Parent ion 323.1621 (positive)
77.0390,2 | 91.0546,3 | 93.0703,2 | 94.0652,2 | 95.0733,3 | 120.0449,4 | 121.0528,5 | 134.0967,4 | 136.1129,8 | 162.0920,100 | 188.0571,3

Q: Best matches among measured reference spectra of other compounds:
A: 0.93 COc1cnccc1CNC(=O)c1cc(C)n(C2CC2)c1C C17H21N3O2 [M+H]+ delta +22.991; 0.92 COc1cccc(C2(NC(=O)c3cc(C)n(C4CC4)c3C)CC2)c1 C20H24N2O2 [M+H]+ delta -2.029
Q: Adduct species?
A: [M+H]+
Q: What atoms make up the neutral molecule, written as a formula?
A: C17H18N6O
Q: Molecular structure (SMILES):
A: Cc1cc(C(=O)Nc2cnn(-c3ncccn3)c2)c(C)n1C1CC1
Q: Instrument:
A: Bruker timsTOF Pro 2
Q: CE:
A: 40 eV
Q: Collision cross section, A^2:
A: 182.0
